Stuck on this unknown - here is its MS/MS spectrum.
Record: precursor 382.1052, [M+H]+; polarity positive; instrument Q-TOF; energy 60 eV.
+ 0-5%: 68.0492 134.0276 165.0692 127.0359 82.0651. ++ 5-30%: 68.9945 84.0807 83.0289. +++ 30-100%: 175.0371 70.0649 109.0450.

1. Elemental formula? C14H18F3N3O4S
2. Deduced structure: CNS(=O)(=O)C1CCN(C(=O)NCc2ccc(OC(F)(F)F)cc2)C1
